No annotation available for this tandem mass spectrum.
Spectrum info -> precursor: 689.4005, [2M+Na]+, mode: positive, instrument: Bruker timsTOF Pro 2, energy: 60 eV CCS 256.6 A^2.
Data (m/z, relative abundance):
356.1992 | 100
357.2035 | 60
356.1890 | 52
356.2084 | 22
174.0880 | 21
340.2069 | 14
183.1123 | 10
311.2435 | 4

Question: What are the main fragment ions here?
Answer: 183.1123 C9H15N2O2+
Question: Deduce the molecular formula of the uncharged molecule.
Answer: C18H27N3O3
Question: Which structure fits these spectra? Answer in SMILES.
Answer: C1C(CNC(=O)N(C2CC2)C(C)c2ccco2)OCC2CCCN12
